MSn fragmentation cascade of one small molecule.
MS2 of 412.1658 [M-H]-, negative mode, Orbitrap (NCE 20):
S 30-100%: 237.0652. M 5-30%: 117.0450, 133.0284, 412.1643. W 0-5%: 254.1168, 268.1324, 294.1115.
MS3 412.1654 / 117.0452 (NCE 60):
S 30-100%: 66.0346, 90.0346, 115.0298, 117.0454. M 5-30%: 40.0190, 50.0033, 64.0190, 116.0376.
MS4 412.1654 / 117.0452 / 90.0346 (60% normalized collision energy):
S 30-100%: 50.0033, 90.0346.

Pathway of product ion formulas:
C25H22N3O3-, minus C18H17NO3 gives C7H5N2-, minus CHN gives C6H4N-
Which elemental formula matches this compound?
C25H23N3O3
Translate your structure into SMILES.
c1ccc(OCC(=O)Nc2c(C)cccc2CC)c(C(=O)Nc2ccc(C#N)cc2)c1
